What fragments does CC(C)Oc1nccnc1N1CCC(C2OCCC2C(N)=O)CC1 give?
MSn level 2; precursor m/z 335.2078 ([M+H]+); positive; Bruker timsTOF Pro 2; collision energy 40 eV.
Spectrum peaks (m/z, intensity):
```
m=124.0514 i=100
m=276.1353 i=32
m=190.0984 i=22
m=293.1616 i=21
m=258.1245 i=8
m=119.0862 i=8
m=170.1182 i=7
m=112.0513 i=7
m=147.0811 i=7
m=91.0550 i=7
m=93.0708 i=6
m=97.0405 i=6
m=152.1077 i=5
m=165.0918 i=5
m=208.1086 i=4
m=137.0971 i=4
m=138.0668 i=4
m=135.0813 i=3
m=176.0827 i=3
m=109.1018 i=3
```
CCS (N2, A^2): 177.5
